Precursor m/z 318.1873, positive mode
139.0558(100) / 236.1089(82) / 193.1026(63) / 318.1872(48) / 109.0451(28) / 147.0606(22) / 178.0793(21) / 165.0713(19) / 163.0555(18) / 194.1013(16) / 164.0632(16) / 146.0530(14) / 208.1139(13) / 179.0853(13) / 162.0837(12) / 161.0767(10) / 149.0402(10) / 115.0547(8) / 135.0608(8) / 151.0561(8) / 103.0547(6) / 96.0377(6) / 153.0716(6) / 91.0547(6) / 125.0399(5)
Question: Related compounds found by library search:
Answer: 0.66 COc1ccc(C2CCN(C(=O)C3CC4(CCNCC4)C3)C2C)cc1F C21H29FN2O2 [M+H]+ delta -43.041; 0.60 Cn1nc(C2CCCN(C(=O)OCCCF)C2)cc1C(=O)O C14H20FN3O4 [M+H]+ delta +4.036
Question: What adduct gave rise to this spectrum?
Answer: [M+H-H2O]+
Question: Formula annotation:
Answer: C19H26FNO3
Question: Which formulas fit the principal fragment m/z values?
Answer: 236.1089 C13H15FNO2+, 193.1026 C12H14FO+, 139.0558 C8H8FO+
Question: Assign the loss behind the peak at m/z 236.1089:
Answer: C6H10
Question: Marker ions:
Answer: 109.0451 = fluorobenzyl
Question: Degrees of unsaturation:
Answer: 7
Question: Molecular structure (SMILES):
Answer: COc1cccc(C2CCN(C(=O)CC(C)(O)C3CC3)CC2)c1F
Question: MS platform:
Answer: Bruker timsTOF Pro 2
Question: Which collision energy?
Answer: stepped 20/40/60 eV
Question: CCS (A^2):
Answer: 184.0
